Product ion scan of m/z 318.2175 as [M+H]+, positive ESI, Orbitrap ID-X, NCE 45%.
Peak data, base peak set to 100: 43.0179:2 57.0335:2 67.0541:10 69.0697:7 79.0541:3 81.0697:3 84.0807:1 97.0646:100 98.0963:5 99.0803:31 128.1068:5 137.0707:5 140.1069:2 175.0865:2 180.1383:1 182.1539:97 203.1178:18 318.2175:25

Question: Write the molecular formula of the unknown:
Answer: C18H27N3O2
Question: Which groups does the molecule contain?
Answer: tertiary amine; piperidine
Question: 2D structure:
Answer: O=c1ccc(C2CC2)nn1C1CCN(CC2CCOCC2)CC1
